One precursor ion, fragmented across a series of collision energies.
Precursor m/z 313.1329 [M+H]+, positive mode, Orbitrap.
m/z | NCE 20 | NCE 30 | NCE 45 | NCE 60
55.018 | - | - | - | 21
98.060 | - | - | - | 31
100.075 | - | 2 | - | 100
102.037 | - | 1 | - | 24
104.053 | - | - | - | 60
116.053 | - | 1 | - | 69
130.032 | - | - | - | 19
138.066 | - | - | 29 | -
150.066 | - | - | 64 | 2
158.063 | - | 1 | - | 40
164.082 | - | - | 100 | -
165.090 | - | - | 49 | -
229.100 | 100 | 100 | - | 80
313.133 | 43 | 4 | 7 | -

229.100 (C10H17N2O2S+) is most intense at low collision energy but is overtaken by 100.075 (C5H10NO+) at high collision energy.
1. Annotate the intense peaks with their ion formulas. 229.100 C10H17N2O2S+; 165.090 C8H11N3O+; 164.082 C8H10N3O+; 158.063 C7H12NOS+; 150.066 C7H8N3O+; 138.066 C6H8N3O+; 130.032 C5H8NOS+; 116.053 C5H10NS+
2. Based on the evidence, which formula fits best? C13H20N4O3S
3. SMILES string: Cc1nnc(CN2CCOC(C(=O)N3CCSCC3)C2)o1
